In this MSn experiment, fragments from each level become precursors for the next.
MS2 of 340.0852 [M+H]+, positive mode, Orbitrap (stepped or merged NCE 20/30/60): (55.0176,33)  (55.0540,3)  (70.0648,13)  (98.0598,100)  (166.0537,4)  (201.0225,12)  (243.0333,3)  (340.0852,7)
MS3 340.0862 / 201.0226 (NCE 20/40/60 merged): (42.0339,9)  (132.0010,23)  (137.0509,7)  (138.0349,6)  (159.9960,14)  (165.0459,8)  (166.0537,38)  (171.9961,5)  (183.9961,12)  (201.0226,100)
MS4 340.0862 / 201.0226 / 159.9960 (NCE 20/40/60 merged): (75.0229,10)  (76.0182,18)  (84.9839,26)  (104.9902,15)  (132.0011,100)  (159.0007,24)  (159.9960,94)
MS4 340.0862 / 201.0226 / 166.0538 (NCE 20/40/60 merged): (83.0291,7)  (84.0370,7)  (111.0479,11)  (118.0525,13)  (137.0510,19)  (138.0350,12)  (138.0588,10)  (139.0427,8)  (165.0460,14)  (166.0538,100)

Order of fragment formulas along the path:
C15H16ClFN3O3+, minus C7H9NO2 gives C8H7ClFN2O+, minus C2H3N gives C6H4ClFNO+
C15H16ClFN3O3+, minus C7H9NO2 gives C8H7ClFN2O+, minus Cl gives C8H7FN2O+
Q: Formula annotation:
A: C15H15ClFN3O3
Q: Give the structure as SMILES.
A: N1C(=O)CCCC1Cc1nc(COc2ccc(Cl)c(F)c2)no1
